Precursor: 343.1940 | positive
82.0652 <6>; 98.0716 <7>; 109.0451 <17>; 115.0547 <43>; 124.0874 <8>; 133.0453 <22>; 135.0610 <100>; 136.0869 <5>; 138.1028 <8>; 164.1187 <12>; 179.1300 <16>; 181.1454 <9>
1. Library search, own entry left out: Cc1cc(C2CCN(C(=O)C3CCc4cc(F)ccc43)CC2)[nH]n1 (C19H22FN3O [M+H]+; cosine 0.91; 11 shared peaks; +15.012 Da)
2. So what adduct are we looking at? [M+H]+
3. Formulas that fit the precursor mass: C10H26N6O7 (+1.2 ppm), C15H31FO5S (-2.6 ppm), C19H23FN4O (+3.3 ppm), C16H33ClFO2P (-6.9 ppm), C17H33Cl2FO (-7.4 ppm); 40 CHNOPSFCl formulas within 10 ppm
4. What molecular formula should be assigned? C19H23FN4O
5. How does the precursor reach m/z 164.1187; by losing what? C10H10FNO
6. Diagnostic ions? 109.0451 = fluorobenzyl
7. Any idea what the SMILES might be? C1(C(=O)N2CCC(c3n[nH]c(CC)n3)CC2)CCc2cc(F)ccc21
8. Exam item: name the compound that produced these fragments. 4-(5-ethyl-1H-1,2,4-triazol-3-yl)-1-(5-fluoro-2,3-dihydro-1H-indene-1-carbonyl)piperidine
9. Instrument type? Bruker timsTOF Pro 2
10. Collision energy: 60 eV
11. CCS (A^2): 176.6
